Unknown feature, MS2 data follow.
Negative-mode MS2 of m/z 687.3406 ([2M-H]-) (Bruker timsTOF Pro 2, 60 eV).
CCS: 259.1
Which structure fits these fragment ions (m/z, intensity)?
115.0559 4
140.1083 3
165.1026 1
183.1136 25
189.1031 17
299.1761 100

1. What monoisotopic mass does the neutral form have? 344.1736
2. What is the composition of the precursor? C38H47N4O8-
3. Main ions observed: 299.1761 C18H23N2O2-, 189.1031 C11H13N2O-, 183.1136 C9H15N2O2-, 140.1083 C8H14NO-, 115.0559 C9H7-
4. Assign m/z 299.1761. C18H23N2O2-
5. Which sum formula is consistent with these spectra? C19H24N2O4
6. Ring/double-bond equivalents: 9
7. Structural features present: carboxylic acid; amide; lactam; benzene ring
8. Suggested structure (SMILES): C(=O)(CN1CCCCCCC1=O)NC1CC(C(=O)O)c2ccccc21
